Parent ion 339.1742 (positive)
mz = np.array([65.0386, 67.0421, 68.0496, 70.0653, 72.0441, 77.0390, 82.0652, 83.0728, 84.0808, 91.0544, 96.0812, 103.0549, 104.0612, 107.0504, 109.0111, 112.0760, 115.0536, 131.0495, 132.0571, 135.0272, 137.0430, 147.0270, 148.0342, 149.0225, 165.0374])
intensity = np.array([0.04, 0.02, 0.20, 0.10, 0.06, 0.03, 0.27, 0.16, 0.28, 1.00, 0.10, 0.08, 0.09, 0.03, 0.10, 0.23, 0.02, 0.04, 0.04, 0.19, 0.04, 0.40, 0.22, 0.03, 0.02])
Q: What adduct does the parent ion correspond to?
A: [M+H]+
Q: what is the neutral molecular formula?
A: C17H26N2O3S
Q: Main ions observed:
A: 91.0544 C7H7+, 84.0808 C5H10N+, 82.0652 C5H8N+
Q: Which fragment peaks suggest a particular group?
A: 91.0544 = benzyl/tropylium; 70.0653 = pyrrolinium (proline/pyrrolidine immonium)
Q: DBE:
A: 6
Q: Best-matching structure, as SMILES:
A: CC(=O)N1CCC(CN(C)S(=O)(=O)c2ccccc2C(C)C)C1
Q: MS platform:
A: Bruker timsTOF Pro 2
Q: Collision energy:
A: 60 eV
Q: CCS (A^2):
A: 175.0
